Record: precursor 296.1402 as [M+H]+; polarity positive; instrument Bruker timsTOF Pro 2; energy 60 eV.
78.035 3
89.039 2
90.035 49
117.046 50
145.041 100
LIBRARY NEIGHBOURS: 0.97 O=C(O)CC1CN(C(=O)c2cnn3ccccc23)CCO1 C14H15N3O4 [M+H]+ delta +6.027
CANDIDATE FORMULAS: C17H17N3O2 (+2.9 ppm), C12H17F4N3O (+7.3 ppm), C14H21N3O2S (-8.6 ppm); 22 CHNOPSFCl formulas within 10 ppm
FORMULA: C17H17N3O2
SMILES: COCCc1ccccc1NC(=O)c1cnn2ccccc12
